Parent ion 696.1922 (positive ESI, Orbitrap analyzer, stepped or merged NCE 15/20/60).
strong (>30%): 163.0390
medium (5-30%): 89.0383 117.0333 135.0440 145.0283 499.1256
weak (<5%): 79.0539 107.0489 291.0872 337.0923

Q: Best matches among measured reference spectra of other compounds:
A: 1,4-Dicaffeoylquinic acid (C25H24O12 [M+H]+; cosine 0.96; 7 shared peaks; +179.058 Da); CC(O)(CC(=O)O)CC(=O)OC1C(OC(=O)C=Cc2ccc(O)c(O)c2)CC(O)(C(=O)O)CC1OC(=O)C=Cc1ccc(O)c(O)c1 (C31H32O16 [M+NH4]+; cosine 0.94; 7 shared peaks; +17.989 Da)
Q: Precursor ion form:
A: [M+NH4]+
Q: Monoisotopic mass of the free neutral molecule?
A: 678.1585
Q: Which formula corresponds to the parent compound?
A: C34H30O15
Q: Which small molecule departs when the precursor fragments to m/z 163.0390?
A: C25H27NO12
Q: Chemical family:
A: Alcohols and polyols
Q: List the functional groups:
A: carboxylic acid, ester, phenol, alcohol, benzene ring
Q: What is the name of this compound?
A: 3,4,5-tricaffeoylquinic acid
Q: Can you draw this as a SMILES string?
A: c1c(C=CC(=O)OC2CC(O)(C(=O)O)CC(OC(=O)C=Cc3ccc(O)c(O)c3)C2OC(=O)C=Cc2ccc(O)c(O)c2)ccc(O)c1O
Q: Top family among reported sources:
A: Asteraceae
